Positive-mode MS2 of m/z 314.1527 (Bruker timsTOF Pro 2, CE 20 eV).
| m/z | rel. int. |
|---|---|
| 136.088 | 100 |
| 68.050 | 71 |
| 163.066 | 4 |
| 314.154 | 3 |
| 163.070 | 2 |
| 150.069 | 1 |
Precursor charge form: [M+H]+
Elemental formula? C15H16FN7
Which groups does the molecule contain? tertiary amine, benzene ring, pyrazole, aryl fluoride
Deduced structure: C1(n2cccn2)CN(Cc2nnnn2-c2cc(C)ccc2F)C1
